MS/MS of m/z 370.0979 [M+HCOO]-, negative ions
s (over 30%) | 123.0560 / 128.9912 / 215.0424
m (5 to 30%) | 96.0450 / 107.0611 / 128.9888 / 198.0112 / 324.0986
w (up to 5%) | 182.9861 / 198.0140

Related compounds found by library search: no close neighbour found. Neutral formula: C15H17ClFN3O2. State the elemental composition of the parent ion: C16H18ClFN3O4-. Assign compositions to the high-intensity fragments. 198.0140 C9H6ClFNO-; 128.9912 C6H3ClF-; 123.0560 C6H7N2O-; 107.0611 C6H7N2-; 96.0450 C5H6NO-. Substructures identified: urea; benzene ring; aryl fluoride; aryl chloride. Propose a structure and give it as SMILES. Cc1noc(C)c1CNC(=O)NC(C)c1ccc(F)c(Cl)c1. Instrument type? Bruker timsTOF Pro 2. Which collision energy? 40 eV. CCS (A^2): 185.3.
